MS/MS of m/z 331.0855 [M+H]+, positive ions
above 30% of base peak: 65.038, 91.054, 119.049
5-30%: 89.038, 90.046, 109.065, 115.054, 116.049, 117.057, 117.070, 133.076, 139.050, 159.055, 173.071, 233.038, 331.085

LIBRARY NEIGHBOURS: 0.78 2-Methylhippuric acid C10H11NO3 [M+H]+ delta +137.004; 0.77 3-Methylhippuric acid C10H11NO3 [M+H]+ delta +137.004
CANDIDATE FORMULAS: C18H10F4N2 (+0.6 ppm), C15H14N4O3S (-1.3 ppm), C10H17F3N4OS2 (-4.1 ppm); 40 CHNOPSFCl formulas within 5 ppm
FORMULA: C15H14N4O3S
FRAGMENTS: 233.038 C11H9N2O2S+, 159.055 C9H7N2O+, 139.050 C6H7N2O2+, 91.054 C7H7+, 90.046 C7H6+
GROUPS: amide, thioether, benzene ring
SMILES: Cc1cc(NC(=O)CSc2nnc(-c3ccccc3C)o2)no1
INSTRUMENT: Orbitrap ID-X, MSn scans merged into one pseudo-MS2
COLLISION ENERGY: merged NCE 20/30/40/60
